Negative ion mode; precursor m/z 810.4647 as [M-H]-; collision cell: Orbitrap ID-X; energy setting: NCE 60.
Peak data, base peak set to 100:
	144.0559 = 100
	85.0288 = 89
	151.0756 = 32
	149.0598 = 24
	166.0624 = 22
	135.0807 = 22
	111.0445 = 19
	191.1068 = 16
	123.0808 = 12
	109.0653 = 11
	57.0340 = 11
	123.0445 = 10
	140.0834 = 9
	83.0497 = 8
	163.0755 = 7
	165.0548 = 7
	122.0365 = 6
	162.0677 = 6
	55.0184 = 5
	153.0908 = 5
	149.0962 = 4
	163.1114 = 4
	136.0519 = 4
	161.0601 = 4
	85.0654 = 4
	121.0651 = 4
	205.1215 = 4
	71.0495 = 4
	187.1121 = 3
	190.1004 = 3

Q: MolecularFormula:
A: C43H65N5O10
Q: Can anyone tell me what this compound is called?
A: Telithromycin
Q: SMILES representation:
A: CCC1OC(=O)C(C)C(=O)C(C)C(OC2OC(C)CC(N(C)C)C2O)C(C)(OC)CC(C)C(=O)C(C)C2N(CCCCn3cnc(-c4cccnc4)c3)C(=O)OC12C
